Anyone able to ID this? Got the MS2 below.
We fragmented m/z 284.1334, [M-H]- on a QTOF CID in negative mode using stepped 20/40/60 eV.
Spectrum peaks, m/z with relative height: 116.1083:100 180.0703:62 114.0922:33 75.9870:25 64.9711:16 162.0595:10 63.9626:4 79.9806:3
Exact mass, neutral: 285.1399. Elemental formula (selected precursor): C14H22NO3S-. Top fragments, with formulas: 180.0703 C6H14NO3S-, 116.1083 C6H14NO-, 114.0922 C6H12NO-. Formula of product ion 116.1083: C6H14NO-. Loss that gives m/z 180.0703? C8H8. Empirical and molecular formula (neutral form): C14H23NO3S. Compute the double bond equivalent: 4. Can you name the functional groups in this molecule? alcohol; sulfonamide; benzene ring. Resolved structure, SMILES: CC(C)(C)C(O)CNS(=O)(=O)CCc1ccccc1.
